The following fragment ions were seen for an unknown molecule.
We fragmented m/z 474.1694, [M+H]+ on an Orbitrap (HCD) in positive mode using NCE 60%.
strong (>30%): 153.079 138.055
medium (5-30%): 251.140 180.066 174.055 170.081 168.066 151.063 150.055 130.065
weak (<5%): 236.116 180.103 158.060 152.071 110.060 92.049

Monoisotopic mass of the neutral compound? 473.1621. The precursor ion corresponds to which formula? C23H28N3O6S+. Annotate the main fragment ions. 251.140 C13H19N2O3+; 180.103 C10H14NO2+; 180.066 C9H10NO3+; 153.079 C8H11NO2+; 152.071 C8H10NO2+; 151.063 C8H9NO2+; 150.055 C8H8NO2+; 130.065 C9H8N+. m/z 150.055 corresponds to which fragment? C8H8NO2+. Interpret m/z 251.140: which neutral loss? C10H9NO3S. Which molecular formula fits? C23H27N3O6S. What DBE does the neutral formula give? 12. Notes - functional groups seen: amide; methoxy; aniline nitrogen; sulfonamide; benzene ring; pyridine. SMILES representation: CCN(CC)C(=O)c1cc(NS(=O)(=O)c2ccc3[nH]c(=O)cc(C)c3c2)c(OC)c(OC)c1.
